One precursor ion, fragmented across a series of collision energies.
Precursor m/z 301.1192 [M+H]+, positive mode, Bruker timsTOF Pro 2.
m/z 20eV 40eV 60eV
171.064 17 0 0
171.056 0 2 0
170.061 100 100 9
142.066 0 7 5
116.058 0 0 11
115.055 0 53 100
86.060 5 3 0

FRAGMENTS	170.061 C11H8NO+
FORMULA	C16H16N2O4
SMILES	O=C(O)C1COCCN1C(=O)c1ccc(-c2ccccc2)[nH]1
